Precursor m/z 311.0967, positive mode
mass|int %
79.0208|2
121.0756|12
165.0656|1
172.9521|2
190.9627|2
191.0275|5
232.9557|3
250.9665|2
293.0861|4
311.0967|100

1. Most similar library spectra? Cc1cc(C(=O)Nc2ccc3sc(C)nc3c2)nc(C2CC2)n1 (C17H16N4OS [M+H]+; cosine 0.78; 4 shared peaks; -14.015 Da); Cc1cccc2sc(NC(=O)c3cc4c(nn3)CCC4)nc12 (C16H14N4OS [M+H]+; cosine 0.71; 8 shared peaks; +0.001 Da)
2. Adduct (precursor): [M+H]+
3. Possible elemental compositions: C16H14N4OS (+1.9 ppm), C15H16ClFN2O2 (+3.2 ppm), C9H18ClF3N2O4 (-4.2 ppm); 29 CHNOPSFCl formulas within 5 ppm
4. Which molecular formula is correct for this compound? C16H14N4OS
5. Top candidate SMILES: Cc1nc2cc(NC(=O)c3cc4c(nn3)CCC4)ccc2s1
6. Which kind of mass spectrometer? Orbitrap ID-X
7. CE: NCE 20%
